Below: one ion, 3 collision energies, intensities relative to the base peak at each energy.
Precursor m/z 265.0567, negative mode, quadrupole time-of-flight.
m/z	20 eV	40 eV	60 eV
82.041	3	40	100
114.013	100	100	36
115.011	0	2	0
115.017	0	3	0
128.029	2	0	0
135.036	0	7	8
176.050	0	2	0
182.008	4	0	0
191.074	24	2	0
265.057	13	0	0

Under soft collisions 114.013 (C3H4N3S-) leads; under hard collisions 82.041 (C3H4N3-) leads.
Adduct: [M-H]-
Formula: C11H11FN4OS
Smiles: Cn1cnnc1SCC(=O)Nc1ccc(F)cc1
Name: N-(4-fluorophenyl)-2-[(4-methyl-4H-1,2,4-triazol-3-yl)sulfanyl]acetamide
